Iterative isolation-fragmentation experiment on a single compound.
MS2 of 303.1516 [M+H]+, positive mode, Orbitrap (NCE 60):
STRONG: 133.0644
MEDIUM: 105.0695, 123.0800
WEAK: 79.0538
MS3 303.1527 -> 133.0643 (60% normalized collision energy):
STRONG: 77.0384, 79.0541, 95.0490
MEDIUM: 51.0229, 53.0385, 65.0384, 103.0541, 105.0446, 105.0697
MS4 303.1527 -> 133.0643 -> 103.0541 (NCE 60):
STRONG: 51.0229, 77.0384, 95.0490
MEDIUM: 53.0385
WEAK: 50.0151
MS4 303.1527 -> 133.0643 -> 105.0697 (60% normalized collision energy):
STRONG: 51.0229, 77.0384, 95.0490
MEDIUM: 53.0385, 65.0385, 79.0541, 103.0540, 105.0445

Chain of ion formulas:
C17H23N2OS+ -(C8H14N2S)-> C9H9O+ -(CH2O)-> C8H7+
C17H23N2OS+ -(C8H14N2S)-> C9H9O+ -(CO)-> C8H9+
Question: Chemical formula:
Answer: C17H22N2OS
Question: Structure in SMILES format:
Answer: c1(C(CNC(=O)c2ccc(C)c(C)c2)N(C)C)ccsc1
